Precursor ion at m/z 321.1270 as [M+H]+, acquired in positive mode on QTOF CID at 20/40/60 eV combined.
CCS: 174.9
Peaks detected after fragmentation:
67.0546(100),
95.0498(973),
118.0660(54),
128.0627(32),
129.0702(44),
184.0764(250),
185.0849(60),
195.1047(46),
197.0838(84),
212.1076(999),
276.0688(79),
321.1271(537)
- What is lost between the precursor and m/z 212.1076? C2H7NO2S
- Deduce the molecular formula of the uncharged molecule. C16H20N2O3S
- Hydrogen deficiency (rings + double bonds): 8
- Identify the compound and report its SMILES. CCNS(=O)(=O)c1ccc2c(c1)N(C(=O)C1=CCCC1)CC2
